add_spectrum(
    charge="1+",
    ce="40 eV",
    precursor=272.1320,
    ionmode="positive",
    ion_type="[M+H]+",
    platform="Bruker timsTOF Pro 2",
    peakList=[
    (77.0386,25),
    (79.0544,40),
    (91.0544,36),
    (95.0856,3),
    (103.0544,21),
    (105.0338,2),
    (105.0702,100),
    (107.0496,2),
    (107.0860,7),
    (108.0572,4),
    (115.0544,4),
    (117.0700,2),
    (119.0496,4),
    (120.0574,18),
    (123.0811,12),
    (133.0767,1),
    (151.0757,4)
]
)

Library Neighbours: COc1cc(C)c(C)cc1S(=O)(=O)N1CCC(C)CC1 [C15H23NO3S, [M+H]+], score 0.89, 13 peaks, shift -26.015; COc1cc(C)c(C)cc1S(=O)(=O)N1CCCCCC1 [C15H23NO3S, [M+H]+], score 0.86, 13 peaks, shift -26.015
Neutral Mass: 271.1242
Candidate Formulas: C13H21NO3S (+1.9 ppm), C9H20F2N3O2P (-5.2 ppm), C14H14FN5 (+5.2 ppm); 15 CHNOPSFCl formulas within 10 ppm
Formula: C13H21NO3S
Fragments: 123.0811 C8H11O+, 120.0574 C8H8O+, 115.0544 C9H7+, 107.0860 C8H11+, 105.0702 C8H9+, 103.0544 C8H7+, 91.0544 C7H7+, 77.0386 C6H5+
Smiles: COc1cc(C)c(C)cc1S(=O)(=O)NCC(C)C
